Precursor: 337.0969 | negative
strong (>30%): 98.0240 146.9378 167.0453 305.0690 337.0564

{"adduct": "[M-H]-", "candidate_formulas": "C11H22ClF3N2O2S (-0.3 ppm), C11H16F2N4O6 (+1.1 ppm), C14H18N4O4S (-2.1 ppm), C16H19ClN2O4 (+2.5 ppm); 40 CHNOPSFCl formulas within 5 ppm", "formula": "C16H19ClN2O4", "fragments": "305.0690 C15H14ClN2O3-", "smiles": "COC(C)(CNC(=O)CN1C(=O)CCC1=O)c1cccc(Cl)c1", "instrument": "Orbitrap ID-X", "collision_energy": "NCE 30%"}
